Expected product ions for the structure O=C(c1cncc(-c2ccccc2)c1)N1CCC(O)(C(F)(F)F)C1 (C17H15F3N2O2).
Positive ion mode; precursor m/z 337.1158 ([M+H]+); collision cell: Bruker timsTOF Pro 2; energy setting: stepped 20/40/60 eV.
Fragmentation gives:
Big peaks (above 30% of base peak) | 184.0764,337.1168 [C17H16F3N2O2+]
Mid-size peaks (5-30%) | 127.0551,128.0630,129.0707,154.0661,155.0729 [C11H9N+],156.0816
